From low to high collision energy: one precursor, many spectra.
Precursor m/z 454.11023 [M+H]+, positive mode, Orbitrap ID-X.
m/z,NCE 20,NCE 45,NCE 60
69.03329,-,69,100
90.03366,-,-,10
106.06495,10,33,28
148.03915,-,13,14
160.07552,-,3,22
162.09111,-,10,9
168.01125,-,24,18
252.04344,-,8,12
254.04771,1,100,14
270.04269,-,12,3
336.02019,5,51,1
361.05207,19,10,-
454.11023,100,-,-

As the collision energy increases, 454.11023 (C19H24N3O6S2+) gives way to 69.03329 (C4H5O+) as the dominant ion.
Q: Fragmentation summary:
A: 361.05207 C13H17N2O6S2+, 254.04771 C11H12NO4S+, 168.01125 C7H6NO2S+, 160.07552 C10H10NO+, 148.03915 C8H6NO2+, 106.06495 C7H8N+, 69.03329 C4H5O+
Q: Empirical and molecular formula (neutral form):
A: C19H23N3O6S2
Q: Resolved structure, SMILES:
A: COc1ccc(N2C(=O)C(C)CS2(=O)=O)cc1S(=O)(=O)N(C)CCc1ccncc1
